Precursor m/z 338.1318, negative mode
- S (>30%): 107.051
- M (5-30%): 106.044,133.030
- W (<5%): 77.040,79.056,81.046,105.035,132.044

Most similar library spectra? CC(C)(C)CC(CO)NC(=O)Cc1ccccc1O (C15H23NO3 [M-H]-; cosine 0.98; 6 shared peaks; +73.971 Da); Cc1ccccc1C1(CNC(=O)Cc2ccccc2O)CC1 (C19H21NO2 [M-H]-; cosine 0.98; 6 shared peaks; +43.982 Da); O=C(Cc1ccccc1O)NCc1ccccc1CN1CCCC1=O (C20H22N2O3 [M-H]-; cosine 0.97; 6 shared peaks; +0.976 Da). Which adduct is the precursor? [M-H]-. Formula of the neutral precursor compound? C19H18FN3O2. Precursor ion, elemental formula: C19H17FN3O2-. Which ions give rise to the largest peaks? 133.030 C8H5O2-. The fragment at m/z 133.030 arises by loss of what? C11H12FN3. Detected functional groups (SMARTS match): amide, phenol, benzene ring, pyrazole, aryl fluoride. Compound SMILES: O=C(Cc1ccccc1O)NCCc1ccn(-c2ccc(F)cc2)n1. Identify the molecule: N-{2-[1-(4-fluorophenyl)-1H-pyrazol-3-yl]ethyl}-2-(2-hydroxyphenyl)acetamide. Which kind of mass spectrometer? Bruker timsTOF Pro 2. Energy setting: 60 eV. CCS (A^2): 181.8.
